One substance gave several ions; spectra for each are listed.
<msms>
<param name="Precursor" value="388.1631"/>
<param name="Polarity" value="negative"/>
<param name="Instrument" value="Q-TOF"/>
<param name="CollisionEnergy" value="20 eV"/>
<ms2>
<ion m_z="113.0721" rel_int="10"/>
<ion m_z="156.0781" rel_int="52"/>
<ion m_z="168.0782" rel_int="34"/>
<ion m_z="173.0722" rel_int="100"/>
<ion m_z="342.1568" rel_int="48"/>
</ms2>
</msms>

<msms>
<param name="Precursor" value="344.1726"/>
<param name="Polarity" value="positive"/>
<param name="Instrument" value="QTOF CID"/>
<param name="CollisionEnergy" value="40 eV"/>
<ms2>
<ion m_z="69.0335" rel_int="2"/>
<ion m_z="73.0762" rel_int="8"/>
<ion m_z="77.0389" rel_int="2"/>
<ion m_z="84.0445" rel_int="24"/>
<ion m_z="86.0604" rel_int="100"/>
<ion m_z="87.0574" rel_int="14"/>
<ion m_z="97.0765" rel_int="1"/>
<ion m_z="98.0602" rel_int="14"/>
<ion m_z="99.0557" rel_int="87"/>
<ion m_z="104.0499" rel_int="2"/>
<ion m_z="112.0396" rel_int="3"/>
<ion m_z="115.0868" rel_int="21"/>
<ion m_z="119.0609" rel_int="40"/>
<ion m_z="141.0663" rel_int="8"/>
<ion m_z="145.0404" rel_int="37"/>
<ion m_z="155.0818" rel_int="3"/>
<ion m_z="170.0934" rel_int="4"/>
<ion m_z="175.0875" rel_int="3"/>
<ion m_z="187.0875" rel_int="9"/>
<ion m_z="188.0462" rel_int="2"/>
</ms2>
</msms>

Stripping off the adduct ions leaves 343.1649 from 388.1631 as [M+HCOO]-, 343.1653 from 344.1726 as [M+H]+.
Formula	C17H21N5O3
Fragments	from the [M+H]+ precursor, 145.0404 C8H5N2O+, 119.0609 C7H7N2+, 99.0557 C4H7N2O+, 86.0604 C4H8NO+, 84.0445 C4H6NO+
Smiles	CC(CNC(=O)N1CCNC(=O)CC1)c1nc(-c2ccccc2)no1
